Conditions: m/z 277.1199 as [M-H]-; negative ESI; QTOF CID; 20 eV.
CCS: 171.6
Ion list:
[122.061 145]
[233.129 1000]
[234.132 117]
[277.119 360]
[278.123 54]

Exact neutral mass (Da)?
278.1267
For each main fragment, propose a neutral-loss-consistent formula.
233.129 C13H17N2O2-; 122.061 C7H8NO-
Precursor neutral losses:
CO2 (carbon dioxide) to 233.129
From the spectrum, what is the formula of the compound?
C14H18N2O4
Index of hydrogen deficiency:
7
Functional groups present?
carboxylic acid; amide; pyridine; piperidine
Structure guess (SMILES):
CCOc1ccc(C(=O)N2CCCC(C(=O)O)C2)cn1
